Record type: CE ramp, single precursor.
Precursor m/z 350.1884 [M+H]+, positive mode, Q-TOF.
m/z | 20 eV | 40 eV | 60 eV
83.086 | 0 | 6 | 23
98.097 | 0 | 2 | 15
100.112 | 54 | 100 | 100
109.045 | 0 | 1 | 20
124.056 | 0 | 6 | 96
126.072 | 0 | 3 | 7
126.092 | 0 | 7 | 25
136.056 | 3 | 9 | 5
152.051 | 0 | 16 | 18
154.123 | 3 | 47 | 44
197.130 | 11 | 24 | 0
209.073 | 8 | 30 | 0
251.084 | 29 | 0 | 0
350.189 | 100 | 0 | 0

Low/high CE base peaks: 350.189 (C18H25FN3O3+) / 100.112 (C6H14N+).
{"fragments": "251.084 C12H12FN2O3+; 209.073 C10H10FN2O2+; 154.123 C9H16NO+; 152.051 C8H7FNO+; 126.092 C7H12NO+; 124.056 C7H7FN+; 109.045 C7H6F+; 100.112 C6H14N+", "formula": "C18H24FN3O3", "name": "N'-(3-fluoro-4-methylphenyl)-N-[3-(2-methylpiperidin-1-yl)-3-oxopropyl]ethanediamide", "smiles": "Cc1ccc(NC(=O)C(=O)NCCC(=O)N2CCCCC2C)cc1F"}
